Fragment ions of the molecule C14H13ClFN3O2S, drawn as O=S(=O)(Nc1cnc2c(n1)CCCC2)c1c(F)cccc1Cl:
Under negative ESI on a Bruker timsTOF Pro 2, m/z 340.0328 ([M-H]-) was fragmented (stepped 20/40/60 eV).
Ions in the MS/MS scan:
164.0140 : 0.03, 188.0147 : 0.02, 220.0882 : 0.10, 229.0538 : 0.03, 256.0654 : 0.39, 304.0573 : 0.04, 320.0271 : 0.89, 340.0336 : 1.00
Collision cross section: 171.2
